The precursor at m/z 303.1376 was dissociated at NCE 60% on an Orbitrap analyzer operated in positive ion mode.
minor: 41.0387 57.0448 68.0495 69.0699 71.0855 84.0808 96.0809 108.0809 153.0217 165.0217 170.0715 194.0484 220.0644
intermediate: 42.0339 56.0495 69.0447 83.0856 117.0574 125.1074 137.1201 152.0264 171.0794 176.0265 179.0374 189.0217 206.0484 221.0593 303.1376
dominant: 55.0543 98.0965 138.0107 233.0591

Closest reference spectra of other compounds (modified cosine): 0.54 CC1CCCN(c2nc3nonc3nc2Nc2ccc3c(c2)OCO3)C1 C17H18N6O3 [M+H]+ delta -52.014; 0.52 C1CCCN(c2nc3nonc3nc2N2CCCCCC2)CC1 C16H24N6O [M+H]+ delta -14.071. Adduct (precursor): [M+H]+. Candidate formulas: C12H20FN4O2P (-1.5 ppm), C16H19ClN4 (+1.7 ppm), C11H24FO6P (+2.9 ppm), C16H18F4O (+3.1 ppm), C14H15FN6O (+3.9 ppm); 20 CHNOPSFCl formulas within 5 ppm. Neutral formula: C16H19ClN4. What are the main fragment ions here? 233.0591 C11H10ClN4+; 221.0593 C10H10ClN4+; 98.0965 C6H12N+; 56.0495 C3H6N+; 55.0543 C4H7+. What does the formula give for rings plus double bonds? 9. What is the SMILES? Cc1nnc(-c2cccc(Cl)c2)nc1N1CCC(C)CC1. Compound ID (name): 3-(3-chlorophenyl)-6-methyl-5-(4-methylpiperidin-1-yl)-1,2,4-triazine.
